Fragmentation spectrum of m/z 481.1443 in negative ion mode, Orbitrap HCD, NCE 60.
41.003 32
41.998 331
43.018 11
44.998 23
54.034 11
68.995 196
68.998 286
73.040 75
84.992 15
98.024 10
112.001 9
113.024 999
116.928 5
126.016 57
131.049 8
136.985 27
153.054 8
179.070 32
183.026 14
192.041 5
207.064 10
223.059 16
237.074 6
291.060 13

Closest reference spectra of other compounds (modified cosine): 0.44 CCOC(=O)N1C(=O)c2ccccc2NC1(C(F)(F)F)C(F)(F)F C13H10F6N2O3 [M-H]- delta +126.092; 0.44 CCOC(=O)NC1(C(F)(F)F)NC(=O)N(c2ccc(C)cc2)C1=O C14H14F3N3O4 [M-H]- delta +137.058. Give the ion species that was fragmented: [M+HCOO]-. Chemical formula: C18H23F3N2O7. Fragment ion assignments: 68.998 C3HO2-, 41.998 CNO-, 41.003 C2HO-. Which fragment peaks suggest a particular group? 41.998 = cyanate. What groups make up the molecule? ester; alcohol; methoxy; urea; benzene ring; trifluoromethyl. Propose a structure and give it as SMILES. CCOC(=O)C1C(c2cc(OC)c(OC)c(OC)c2)NC(=O)N(C)C1(O)C(F)(F)F.
